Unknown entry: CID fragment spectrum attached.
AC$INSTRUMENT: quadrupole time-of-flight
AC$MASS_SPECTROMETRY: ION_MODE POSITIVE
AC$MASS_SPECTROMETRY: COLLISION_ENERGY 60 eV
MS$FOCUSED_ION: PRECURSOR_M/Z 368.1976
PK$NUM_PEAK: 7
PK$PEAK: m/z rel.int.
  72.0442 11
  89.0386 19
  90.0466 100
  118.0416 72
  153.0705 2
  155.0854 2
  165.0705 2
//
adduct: [M+H]+
neutral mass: 367.1896
precursor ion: C21H26N3O3+
fragments: 90.0466 C7H6+; 89.0386 C7H5+; 72.0442 C3H6NO+
formula: C21H25N3O3
rdbe: 11
groups: amide; urea; benzene ring; piperazine
smiles: CN(C)C(=O)N1CCN(C(=O)c2ccc(COc3ccccc3)cc2)CC1
name: N,N-dimethyl-4-[4-(phenoxymethyl)benzoyl]piperazine-1-carboxamide
